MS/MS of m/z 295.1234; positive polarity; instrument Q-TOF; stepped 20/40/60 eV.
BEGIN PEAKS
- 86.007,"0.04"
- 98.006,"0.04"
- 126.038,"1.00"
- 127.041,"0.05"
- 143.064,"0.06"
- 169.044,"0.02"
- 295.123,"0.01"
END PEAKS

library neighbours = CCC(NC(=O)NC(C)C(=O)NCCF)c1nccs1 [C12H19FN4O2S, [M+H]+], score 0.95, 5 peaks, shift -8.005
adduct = [M+H]+
formula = C13H18N4O2S
smiles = CCc1onc(C)c1NC(=O)NC(C)(C)c1nccs1
